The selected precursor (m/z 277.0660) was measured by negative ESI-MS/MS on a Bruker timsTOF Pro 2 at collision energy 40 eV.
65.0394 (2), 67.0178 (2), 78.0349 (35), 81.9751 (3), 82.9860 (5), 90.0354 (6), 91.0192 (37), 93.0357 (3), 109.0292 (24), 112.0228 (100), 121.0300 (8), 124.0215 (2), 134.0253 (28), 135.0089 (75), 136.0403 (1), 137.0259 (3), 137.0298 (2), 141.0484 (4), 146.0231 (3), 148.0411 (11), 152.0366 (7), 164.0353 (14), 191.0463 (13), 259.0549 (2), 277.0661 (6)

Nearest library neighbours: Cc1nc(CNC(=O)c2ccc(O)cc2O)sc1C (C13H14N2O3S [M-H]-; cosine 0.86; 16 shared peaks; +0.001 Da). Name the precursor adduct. [M-H]-. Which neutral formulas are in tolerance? C9H17ClF2O5 (+0.1 ppm), C13H14N2O3S (+2.7 ppm), C8H14F4N2O2S (+7.4 ppm), C7H14ClF3N4O2 (-8.9 ppm); 42 CHNOPSFCl formulas within 10 ppm. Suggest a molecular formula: C13H14N2O3S. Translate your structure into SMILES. CCc1cnc(CNC(=O)c2ccc(O)cc2O)s1.
